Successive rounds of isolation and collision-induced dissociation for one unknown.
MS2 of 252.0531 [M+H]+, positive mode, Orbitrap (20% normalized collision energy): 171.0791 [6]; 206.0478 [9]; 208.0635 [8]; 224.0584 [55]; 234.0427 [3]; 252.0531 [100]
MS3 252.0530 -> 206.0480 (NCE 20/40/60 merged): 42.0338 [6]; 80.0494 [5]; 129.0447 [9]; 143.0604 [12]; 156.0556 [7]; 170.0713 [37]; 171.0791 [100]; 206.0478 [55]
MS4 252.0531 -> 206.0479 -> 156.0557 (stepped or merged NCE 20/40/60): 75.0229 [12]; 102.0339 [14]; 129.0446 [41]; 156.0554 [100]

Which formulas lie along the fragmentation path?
C11H11ClN3O2+ -(CH2O2)-> C10H9ClN3+ -(CH3Cl)-> C9H6N3+
1. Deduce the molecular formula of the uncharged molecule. C11H10ClN3O2
2. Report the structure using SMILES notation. Cc1cc(C)n(-c2ccc(Cl)c(C(=O)O)n2)n1
